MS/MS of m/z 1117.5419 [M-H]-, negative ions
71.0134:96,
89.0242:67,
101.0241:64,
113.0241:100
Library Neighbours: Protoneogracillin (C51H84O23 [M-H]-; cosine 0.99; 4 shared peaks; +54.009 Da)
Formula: C54H86O24
Fragments: 113.0241 C5H5O3-, 89.0242 C3H5O3-, 71.0134 C3H3O2-
Smiles: CC1(C)CCC2(C(=O)OC3OC(CO)C(O)C(O)C3O)CCC3(C)C(=CCC4C5(C)CCC(OC6OC(C(=O)O)C(OC7OC(CO)C(O)C(O)C7O)C(OC7OC(CO)C(O)C(O)C7O)C6O)C(C)(C)C5CCC43C)C2C1
Instrument: Orbitrap ID-X
Collision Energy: NCE 45
